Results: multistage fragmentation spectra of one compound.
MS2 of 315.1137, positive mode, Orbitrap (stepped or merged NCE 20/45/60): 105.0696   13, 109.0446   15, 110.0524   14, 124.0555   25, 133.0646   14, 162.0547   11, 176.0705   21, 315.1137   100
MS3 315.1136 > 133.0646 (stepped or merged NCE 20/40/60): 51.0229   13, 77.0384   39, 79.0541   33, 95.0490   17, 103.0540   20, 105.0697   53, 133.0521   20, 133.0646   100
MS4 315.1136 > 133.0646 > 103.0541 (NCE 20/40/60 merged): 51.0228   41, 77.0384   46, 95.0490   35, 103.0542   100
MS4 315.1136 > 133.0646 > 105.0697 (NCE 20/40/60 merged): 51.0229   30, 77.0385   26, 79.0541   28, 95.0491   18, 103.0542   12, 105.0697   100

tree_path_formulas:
C17H16FN2O3+ -(C8H7FN2O2)-> C9H9O+ -(CH2O)-> C8H7+
C17H16FN2O3+ -(C8H7FN2O2)-> C9H9O+ -(CO)-> C8H9+
In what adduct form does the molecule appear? [M+H]+. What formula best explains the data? C17H15FN2O3. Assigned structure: O=C(COc1cccc2c1CCNC2=O)Nc1ccc(F)cc1.
